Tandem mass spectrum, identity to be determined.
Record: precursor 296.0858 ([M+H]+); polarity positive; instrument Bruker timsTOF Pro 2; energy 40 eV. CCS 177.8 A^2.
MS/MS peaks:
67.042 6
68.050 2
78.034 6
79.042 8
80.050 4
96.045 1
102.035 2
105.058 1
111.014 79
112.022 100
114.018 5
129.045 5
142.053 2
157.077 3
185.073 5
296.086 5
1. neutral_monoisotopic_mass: 295.0779
2. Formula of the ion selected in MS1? C16H14N3OS+
3. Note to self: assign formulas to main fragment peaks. 112.022 C5H6NS+, 111.014 C5H5NS+, 79.042 C5H5N+
4. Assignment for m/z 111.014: C5H5NS+
5. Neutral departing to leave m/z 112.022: C11H8N2O
6. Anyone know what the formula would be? C16H13N3OS
7. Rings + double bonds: 12
8. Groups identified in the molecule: lactam, nitrile, thioether, benzene ring, pyridine
9. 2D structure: N#Cc1ccc(N2CCC(Sc3ccncc3)C2=O)cc1
